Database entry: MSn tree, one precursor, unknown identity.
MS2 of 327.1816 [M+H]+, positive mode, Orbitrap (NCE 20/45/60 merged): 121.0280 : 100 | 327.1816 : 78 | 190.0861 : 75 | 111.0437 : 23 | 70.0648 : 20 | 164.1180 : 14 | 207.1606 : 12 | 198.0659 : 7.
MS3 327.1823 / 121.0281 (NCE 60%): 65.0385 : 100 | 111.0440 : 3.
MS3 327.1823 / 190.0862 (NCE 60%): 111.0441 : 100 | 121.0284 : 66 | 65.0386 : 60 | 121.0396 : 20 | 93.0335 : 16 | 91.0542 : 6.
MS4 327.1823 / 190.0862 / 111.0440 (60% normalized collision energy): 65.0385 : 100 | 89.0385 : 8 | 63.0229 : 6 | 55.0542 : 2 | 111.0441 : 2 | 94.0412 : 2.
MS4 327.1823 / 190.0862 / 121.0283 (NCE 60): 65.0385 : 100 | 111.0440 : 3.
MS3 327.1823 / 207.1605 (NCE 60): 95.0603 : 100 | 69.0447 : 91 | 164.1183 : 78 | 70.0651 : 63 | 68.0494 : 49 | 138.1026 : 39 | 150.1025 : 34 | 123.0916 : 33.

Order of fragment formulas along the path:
C18H23N4O2+, minus C11H18N4 gives C7H5O2+
C18H23N4O2+, minus C7H11N3 gives C11H12NO2+, minus C4H7N gives C7H5O2+
C18H23N4O2+, minus C7H4O2 gives C11H19N4+
Q: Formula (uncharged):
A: C18H22N4O2
Q: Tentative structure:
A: CC(C)c1nccc(N2CCN(C(=O)c3cccc(O)c3)CC2)n1
